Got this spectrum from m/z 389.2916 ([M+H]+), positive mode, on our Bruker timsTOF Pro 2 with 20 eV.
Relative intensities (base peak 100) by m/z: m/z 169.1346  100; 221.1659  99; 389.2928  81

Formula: C22H36N4O2
Groups: alcohol, tertiary amine, urea, benzene ring, pyrrolidine
Smiles: CCCN1CCC(CNC(=O)N(C)CC2(O)CCN(Cc3ccccc3)C2)C1
Name: 1-[(1-benzyl-3-hydroxypyrrolidin-3-yl)methyl]-1-methyl-3-[(1-propylpyrrolidin-3-yl)methyl]urea
